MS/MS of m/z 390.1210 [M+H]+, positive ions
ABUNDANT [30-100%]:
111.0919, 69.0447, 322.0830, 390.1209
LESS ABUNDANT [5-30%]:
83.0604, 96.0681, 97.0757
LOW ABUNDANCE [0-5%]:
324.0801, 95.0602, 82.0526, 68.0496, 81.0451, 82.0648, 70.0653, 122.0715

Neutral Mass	389.1133
Formula	C15H18F3N5O2S
Smiles	CCN1CCN(S(=O)(=O)c2ccc(C(F)(F)F)nc2)CC1c1ncc[nH]1
Instrument	Bruker timsTOF Pro 2
Collision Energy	stepped 20/40/60 eV
Ccs	185.3
